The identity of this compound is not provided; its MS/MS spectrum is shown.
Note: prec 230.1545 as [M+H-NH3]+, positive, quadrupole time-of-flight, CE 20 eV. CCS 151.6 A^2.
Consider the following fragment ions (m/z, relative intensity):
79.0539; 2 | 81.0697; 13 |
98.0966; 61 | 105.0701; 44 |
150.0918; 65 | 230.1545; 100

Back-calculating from [M+H-NH3]+, 230.1545 + 16.0193 yields a neutral mass of 246.1738 Da.
Mass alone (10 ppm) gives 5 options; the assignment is C15H22N2O, error +2.3 ppm, RDBE 6.
Key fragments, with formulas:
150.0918 C9H12NO+, loss of C6H8
105.0701 C8H9+, loss of C7H11NO
98.0966 C6H12N+, loss of C9H8O
81.0697 C6H9+, loss of C9H11NO
Here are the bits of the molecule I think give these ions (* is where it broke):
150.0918 *NC(=O)C(C)c1ccccc1
105.0701 *C(C)c1ccccc1
98.0966 *C1CCCCC1N
81.0697 *C1CCCCC1*
Structure: CC(C(=O)NC1CCCCC1N)c1ccccc1 (C15H22N2O).
